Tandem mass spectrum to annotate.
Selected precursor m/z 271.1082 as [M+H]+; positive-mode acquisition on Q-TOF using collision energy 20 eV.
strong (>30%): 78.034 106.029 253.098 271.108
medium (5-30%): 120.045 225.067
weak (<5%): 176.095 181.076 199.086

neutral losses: H2O (water) to 253.098, C2H6O (ethanol) to 225.067
formula: C15H14N2O3
smiles: CCOC(=O)c1ccc(NC(=O)c2ccccn2)cc1
